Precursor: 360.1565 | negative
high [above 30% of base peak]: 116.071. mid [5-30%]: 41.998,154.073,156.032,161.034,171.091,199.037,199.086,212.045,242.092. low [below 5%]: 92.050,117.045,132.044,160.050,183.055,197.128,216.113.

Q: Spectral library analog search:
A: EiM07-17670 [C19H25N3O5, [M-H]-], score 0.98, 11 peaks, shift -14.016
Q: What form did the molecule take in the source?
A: [M-H]-
Q: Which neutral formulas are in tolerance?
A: C18H23N3O5 (0.0 ppm), C15H24FN3O6 (-3.1 ppm), C15H30ClF2NO2S (-4.5 ppm), C16H28NO6P (-4.6 ppm); 32 CHNOPSFCl formulas within 5 ppm
Q: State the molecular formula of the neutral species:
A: C18H23N3O5
Q: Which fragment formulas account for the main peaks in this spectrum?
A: 41.998 CNO-
Q: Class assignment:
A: Organic acids and derivatives > Carboxylic acids and derivatives
Q: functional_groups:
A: carboxylic acid; amide; benzene ring; pyrimidine
Q: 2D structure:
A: CC(C)C(NC(=O)C(C(C)C)n1c(=O)[nH]c2ccccc2c1=O)C(=O)O
Q: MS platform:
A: Orbitrap ID-X
Q: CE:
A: NCE 60%
